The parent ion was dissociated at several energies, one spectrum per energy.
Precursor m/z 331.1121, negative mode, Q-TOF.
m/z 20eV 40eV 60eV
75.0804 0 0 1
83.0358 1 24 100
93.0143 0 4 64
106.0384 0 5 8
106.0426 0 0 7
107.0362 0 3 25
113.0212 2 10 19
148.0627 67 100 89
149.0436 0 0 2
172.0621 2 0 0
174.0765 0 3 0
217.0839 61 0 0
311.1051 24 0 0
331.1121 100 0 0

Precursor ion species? [M-H]-
What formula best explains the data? C15H14F2N6O
Compound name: 2,4-difluoro-N-[2-({5-methyl-[1,2,4]triazolo[1,5-a]pyrimidin-7-yl}amino)ethyl]benzamide
Any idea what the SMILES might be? Cc1cc(NCCNC(=O)c2ccc(F)cc2F)n2ncnc2n1
